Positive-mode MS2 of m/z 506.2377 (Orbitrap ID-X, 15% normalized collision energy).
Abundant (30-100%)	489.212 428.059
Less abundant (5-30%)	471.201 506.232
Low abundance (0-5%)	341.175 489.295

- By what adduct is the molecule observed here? [M+NH4]+
- What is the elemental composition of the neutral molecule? C26H32O9
- Notes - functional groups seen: ester, lactone, ketone, alcohol, methoxy
- Molecular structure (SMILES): C=C1CC2(O)C3(C)CCC(=O)C(C)(C)C3=C(O)C(=O)C2(C)C2C(=O)OC(C)(C(=O)OC)C(=O)C12C
- What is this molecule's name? Terretonin
- Which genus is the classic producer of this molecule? Aspergillus
